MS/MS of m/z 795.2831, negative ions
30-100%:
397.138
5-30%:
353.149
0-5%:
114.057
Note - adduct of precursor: [2M-H]-. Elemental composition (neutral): C19H21F3N2O4. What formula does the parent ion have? C38H41F6N4O8-. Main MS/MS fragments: 397.138 C19H20F3N2O4-; 353.149 C18H20F3N2O2-. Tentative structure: CN1C(=O)CCC(C(=O)N2CCC(C(=O)O)C2)C1c1ccc(C(F)(F)F)cc1. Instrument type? Bruker timsTOF Pro 2. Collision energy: 40 eV. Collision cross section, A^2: 268.8.
